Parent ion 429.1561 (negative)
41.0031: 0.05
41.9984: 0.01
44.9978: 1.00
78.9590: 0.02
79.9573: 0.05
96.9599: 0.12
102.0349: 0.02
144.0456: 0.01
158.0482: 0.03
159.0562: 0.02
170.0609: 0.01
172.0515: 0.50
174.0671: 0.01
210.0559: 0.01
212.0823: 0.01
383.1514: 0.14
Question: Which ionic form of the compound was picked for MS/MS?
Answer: [M+HCOO]-
Question: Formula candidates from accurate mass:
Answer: C23H20N4O2 (-1.9 ppm), C17H25ClF4N2O (-3.3 ppm), C16H25N4O5P (+4.3 ppm), C13H29N4O5PS (-4.5 ppm), C14H29ClN4O4S (-5.0 ppm); 50 CHNOPSFCl formulas within 5 ppm
Question: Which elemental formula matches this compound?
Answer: C23H20N4O2
Question: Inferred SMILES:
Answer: O=C(NCCCn1nc(-c2ccncc2)ccc1=O)c1ccc2ccccc2c1
Question: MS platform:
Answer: Orbitrap ID-X, MSn scans merged into one pseudo-MS2
Question: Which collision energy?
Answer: merged NCE 15/20/40/60
